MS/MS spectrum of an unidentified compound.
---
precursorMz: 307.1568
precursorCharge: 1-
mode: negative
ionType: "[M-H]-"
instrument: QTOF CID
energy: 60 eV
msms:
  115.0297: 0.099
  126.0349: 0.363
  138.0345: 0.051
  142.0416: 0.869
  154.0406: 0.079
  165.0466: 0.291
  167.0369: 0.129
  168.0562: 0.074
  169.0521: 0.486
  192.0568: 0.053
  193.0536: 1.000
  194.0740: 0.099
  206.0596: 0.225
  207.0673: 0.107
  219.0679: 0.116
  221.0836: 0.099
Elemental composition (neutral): C18H20N4O. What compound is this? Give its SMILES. C1CC1C(CO)C(Nc1c(C#N)nnc2ccccc12)C1CC1. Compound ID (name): 4-[(1,2-dicyclopropyl-3-hydroxypropyl)amino]cinnoline-3-carbonitrile.
